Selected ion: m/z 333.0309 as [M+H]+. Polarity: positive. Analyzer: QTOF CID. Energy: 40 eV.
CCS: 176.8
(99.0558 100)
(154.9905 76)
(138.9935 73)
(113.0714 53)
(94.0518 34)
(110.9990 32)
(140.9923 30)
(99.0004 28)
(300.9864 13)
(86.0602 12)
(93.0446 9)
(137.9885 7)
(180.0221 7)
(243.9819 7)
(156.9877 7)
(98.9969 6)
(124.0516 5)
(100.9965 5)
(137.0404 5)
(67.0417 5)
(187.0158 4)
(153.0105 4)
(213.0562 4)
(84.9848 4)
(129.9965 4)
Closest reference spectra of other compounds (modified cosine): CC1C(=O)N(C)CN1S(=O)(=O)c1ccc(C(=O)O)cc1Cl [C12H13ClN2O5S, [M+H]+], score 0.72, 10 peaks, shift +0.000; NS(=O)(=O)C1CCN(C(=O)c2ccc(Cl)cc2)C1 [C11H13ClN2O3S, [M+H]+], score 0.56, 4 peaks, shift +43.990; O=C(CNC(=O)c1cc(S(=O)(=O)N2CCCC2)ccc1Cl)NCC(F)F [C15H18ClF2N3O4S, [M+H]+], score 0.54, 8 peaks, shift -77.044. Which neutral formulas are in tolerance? C12H13ClN2O5S (+0.8 ppm), C18H5FN2O4 (+0.9 ppm), C9H4F4N8S (+6.2 ppm), C12H13ClF4O2S (-7.4 ppm); 112 CHNOPSFCl formulas within 10 ppm. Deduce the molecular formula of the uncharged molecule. C12H13ClN2O5S. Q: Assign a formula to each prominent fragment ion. 138.9935 C7H4ClO+, 113.0714 C5H9N2O+, 110.9990 C6H4Cl+, 99.0558 C4H7N2O+, 86.0602 C4H8NO+. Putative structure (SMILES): CC1C(=O)N(C)CN1S(=O)(=O)c1ccc(C(=O)O)c(Cl)c1. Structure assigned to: 2-chloro-4-[(3,5-dimethyl-4-oxoimidazolidin-1-yl)sulfonyl]benzoic acid.
